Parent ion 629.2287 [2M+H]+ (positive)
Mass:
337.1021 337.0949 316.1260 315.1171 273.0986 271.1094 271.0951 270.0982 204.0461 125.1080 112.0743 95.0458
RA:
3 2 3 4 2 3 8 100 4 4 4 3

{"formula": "C14H19FN2O3S", "fragments": "125.1080 C7H13N2+; 112.0743 C6H10NO+", "groups": "amide; sulfonamide; benzene ring; aryl fluoride", "smiles": "Cc1cc(F)cc(S(=O)(=O)N(C)C2(C(N)=O)CCCC2)c1", "instrument": "Bruker timsTOF Pro 2", "collision_energy": "40 eV", "ccs": "244.4"}
